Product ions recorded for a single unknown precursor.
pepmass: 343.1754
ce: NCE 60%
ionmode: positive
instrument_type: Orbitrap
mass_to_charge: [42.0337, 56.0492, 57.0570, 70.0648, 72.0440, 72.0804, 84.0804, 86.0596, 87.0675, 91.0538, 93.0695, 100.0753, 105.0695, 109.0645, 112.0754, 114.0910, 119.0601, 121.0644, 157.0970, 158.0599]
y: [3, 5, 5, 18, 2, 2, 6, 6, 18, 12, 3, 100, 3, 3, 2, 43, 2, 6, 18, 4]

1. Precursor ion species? [M+H]+
2. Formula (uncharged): C18H22N4O3
3. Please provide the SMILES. Cc1ccccc1OCc1nc(C#N)c(NCCN2CCOCC2)o1
